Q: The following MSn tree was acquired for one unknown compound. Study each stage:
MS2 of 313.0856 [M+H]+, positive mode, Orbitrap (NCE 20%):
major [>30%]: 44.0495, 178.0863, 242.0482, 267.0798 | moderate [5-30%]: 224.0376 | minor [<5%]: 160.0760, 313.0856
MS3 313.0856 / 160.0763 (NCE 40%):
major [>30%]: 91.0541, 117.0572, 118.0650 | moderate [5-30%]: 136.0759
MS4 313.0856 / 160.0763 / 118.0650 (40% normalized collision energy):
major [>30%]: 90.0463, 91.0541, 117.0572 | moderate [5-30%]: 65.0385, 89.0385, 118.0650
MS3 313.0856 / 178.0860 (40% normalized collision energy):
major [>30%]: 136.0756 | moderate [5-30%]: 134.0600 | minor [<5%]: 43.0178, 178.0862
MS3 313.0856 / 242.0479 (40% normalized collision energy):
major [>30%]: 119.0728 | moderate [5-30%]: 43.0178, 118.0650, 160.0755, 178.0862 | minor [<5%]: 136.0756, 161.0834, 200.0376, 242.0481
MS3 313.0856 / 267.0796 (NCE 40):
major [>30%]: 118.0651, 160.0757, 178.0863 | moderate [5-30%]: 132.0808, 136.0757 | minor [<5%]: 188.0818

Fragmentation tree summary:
C13H17N2O5S+, minus C3H7NO4S gives C10H10NO+, minus C2H2O gives C8H8N+
C13H17N2O5S+, minus C3H5NO gives C10H12NO4S+
C13H17N2O5S+, minus CH2O2 gives C12H15N2O3S+
- Assigned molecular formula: C13H16N2O5S
- SMILES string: CC(=O)N1CCc2ccc(S(=O)(=O)N(C)CC(=O)O)cc21
